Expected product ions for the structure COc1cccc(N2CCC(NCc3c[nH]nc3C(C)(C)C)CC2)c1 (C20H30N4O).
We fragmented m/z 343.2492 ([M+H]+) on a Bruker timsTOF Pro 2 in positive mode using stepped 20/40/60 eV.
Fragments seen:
High [over 30%]: [207.150 [C12H19N2O+]; 190.123 [C12H16NO+]; 137.108 [C8H13N2+]; 122.084 [C7H10N2+]]
Mid [5 to 30%]: [136.076 [C8H10NO+]; 95.061 [C5H7N2+]]
Low [up to 5%]: [162.092 [C10H12NO+]; 148.076 [C9H10NO+]; 134.060 [C8H8NO+]; 121.076 [C7H9N2+]; 109.076 [C6H9N2+]; 83.061 [C4H7N2+]]
Collision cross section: 188.6
